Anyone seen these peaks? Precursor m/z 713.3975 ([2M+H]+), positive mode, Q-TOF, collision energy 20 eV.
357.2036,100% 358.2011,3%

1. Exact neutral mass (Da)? 356.1961
2. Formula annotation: C18H24N6O2
